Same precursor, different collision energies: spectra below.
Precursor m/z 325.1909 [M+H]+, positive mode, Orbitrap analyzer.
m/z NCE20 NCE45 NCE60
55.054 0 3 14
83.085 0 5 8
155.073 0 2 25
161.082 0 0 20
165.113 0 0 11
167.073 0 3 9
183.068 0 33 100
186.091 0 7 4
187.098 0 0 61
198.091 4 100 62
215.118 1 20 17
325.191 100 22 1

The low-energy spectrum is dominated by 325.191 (C20H25N2O2+), the high-energy spectrum by 183.068 (C12H9NO+).
Best-fit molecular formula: C20H24N2O2. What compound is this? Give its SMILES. C(NC(=O)CC1CCCC1)c1cccnc1-c1ccc(OC)cc1. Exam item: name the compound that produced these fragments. 2-CYCLOPENTYL-N-{[2-(4-METHOXYPHENYL)PYRIDIN-3-YL]METHYL}ACETAMIDE.
